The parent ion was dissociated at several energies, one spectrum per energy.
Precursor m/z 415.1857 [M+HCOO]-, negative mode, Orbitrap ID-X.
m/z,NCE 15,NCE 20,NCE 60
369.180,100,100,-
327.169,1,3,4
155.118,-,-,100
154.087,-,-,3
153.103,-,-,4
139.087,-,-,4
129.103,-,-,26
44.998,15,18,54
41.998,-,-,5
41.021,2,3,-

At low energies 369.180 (C19H24F3N2O2-) dominates the spectrum; 155.118 (C8H15N2O-) does so at high energies.
Can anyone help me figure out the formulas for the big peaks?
369.180 C19H24F3N2O2-; 155.118 C8H15N2O-; 129.103 C6H13N2O-
Which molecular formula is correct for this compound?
C19H25F3N2O2
Any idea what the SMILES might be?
CCC(C)C(NC(C)=O)C(=O)NC1CC(c2ccc(C(F)(F)F)cc2)C1
